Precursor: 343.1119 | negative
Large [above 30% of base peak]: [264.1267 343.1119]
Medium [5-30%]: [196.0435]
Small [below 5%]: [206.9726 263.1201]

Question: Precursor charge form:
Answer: [M-H]-
Question: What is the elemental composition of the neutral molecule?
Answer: C18H20N2O3S
Question: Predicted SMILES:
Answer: CCc1ccc(NC(=O)c2ccc3c(c2)CCN3S(C)(=O)=O)cc1
Question: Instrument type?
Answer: Orbitrap ID-X
Question: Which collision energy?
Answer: NCE 20%
